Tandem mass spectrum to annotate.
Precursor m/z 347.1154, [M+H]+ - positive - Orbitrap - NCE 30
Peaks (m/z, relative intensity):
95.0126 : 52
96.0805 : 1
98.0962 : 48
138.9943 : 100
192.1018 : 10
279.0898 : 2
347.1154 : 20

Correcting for [M+H]+, the parent compound comes out at 347.1154 - 1.0073 = 346.1081 Da.
Formula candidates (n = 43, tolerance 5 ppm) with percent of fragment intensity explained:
C17H19N2O4P -0.3 ppm, 100%
C18H19ClN2O3 -0.9 ppm, 100%
C16H15FN4O4 +1.1 ppm, 100%
Although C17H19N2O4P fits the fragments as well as C18H19ClN2O3 does, the formula is C18H19ClN2O3 (-0.9 ppm, RDBE 10).
Reading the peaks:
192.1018 C11H14NO2+, loss of C7H6ClNO
138.9943 C7H4ClO+, loss of C11H16N2O2
98.0962 C6H12N+, loss of C12H8ClNO3
95.0126 C5H3O2+, loss of C13H17ClN2O
Fragments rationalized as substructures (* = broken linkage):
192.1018 *CC1CCN(C(=O)c2ccoc2)CC1
138.9943 *C(=O)c1ccccc1Cl
98.0962 *CC1CCN(*)CC1
95.0126 *C(=O)c1ccoc1
Note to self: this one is O=C(NCC1CCN(C(=O)c2ccoc2)CC1)c1ccccc1Cl, C18H19ClN2O3.
